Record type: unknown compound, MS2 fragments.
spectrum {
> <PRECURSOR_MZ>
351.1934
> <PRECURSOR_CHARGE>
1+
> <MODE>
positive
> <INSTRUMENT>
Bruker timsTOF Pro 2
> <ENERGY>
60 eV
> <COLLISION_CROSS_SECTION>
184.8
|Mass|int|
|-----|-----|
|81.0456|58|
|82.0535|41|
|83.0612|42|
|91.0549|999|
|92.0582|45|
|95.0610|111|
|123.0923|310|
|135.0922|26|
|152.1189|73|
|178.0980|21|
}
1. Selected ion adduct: [M+H]+
2. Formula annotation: C19H22N6O
3. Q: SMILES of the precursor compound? O=C(Nc1ccn(Cc2ccccc2)n1)N1CCCC(c2ncc[nH]2)C1
